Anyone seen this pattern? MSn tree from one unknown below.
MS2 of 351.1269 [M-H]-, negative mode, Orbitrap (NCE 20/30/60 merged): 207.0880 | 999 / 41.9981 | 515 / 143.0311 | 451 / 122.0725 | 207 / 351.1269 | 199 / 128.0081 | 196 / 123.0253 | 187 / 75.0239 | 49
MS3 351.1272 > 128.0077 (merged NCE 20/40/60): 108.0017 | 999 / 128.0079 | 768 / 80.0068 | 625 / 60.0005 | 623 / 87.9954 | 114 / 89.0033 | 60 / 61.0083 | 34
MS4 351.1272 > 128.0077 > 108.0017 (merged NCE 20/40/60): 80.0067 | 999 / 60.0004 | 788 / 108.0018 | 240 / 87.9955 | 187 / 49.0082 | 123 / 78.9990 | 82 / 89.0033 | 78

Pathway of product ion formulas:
C16H17F2N4O3- -(C10H15N4O2)-> C6H2F2O- -(FH)-> C6HFO-
Anyone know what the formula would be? C16H18F2N4O3. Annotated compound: 2,6-difluoro-3-methoxy-N-{[(2R,5S)-5-(3-methyl-1H-1,2,4-triazol-5-yl)oxolan-2-yl]methyl}benzamide. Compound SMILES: O1C(CNC(=O)c2c(F)ccc(OC)c2F)CCC1c1n[nH]c(C)n1.
